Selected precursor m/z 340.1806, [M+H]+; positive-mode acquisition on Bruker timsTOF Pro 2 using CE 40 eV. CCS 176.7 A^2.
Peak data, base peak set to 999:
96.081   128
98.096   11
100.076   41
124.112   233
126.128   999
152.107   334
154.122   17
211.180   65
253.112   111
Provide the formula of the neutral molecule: C15H25N5O2S
List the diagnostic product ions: 100.076 = methylene-morpholinium
Suggested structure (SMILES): n1csc(NC(=O)CN2CCC(CCN3CCOCC3)CC2)n1
